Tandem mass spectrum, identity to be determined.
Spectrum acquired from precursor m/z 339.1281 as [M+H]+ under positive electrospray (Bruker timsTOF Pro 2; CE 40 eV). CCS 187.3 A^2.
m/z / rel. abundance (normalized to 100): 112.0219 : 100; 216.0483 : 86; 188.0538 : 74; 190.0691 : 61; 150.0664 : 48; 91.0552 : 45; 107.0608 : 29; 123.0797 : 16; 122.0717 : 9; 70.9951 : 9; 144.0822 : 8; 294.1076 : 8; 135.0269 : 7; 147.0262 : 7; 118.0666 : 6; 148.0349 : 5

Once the [M+H]+ adduct is accounted for, M = 339.1281 - 1.0073 = 338.1208 Da.
69 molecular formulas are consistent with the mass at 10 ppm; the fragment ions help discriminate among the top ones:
C10H20ClFN8S +1.2 ppm, 94%
C15H19FN4O2S -1.3 ppm, 100%
C18H18N4OS +2.0 ppm, 99%
C16H23N2O2PS -2.8 ppm, 86%
Rather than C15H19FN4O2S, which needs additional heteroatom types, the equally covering C18H18N4OS is selected (+2.0 ppm, RDBE 12).
Given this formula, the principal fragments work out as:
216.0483 C12H10NOS+, loss of C6H9N3
190.0691 C11H12NS+, loss of C7H7N3O
188.0538 C11H10NS+, loss of C7H9N3O
150.0664 C7H8N3O+, loss of C11H11NS
112.0219 C5H6NS+, loss of C13H13N3O
107.0608 C6H7N2+, loss of C12H12N2OS
91.0552 C7H7+, loss of C11H12N4OS; benzyl/tropylium
Cleaved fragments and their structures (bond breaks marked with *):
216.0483 *C(=O)c1sc(Cc2ccccc2)nc1C
190.0691 *c1sc(Cc2ccccc2)nc1C
188.0538 *c1sc(Cc2ccccc2)nc1C
150.0664 *C(=O)NCc1ccnc(C)n1
Compound: Cc1nccc(CNC(=O)c2sc(Cc3ccccc3)nc2C)n1; Formula: C18H18N4OS
